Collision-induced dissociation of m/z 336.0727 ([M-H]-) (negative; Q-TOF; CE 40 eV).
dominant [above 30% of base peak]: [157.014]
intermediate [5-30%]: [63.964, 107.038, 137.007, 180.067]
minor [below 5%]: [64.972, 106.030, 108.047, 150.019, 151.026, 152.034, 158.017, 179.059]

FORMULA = C13H17F2NO5S
SMILES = CCOC(=O)c1ccc(NS(=O)(=O)CCC(C)(F)F)c(O)c1
NAME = ethyl 4-(3,3-difluorobutanesulfonamido)-3-hydroxybenzoate
